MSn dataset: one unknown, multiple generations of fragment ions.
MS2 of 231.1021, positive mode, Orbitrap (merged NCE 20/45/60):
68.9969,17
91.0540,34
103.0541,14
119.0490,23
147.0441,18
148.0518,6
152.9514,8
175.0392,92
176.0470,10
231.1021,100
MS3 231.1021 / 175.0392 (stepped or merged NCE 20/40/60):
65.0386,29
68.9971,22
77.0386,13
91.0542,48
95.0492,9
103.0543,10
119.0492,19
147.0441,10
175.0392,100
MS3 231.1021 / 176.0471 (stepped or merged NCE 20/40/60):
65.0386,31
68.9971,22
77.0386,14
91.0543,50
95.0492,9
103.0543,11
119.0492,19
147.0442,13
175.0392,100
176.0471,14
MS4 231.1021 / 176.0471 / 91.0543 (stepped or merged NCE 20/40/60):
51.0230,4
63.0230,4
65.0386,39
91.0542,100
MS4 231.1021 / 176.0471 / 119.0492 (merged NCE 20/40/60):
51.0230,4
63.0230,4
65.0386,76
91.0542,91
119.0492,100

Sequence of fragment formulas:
C14H15O3+, minus C4H8 gives C10H7O3+
C14H15O3+, minus C4H7 gives C10H8O3+, minus C2HO2 gives C8H7O+
{"adduct": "[M+H]+", "formula": "C14H14O3", "name": "Demethylsuberosin", "smiles": "CC(C)=CCc1cc2ccc(=O)oc2cc1O", "reported_from": "Angelica gigas, Brosimum rubescens, Citrus sulcata, Citrus medica and 5 more"}
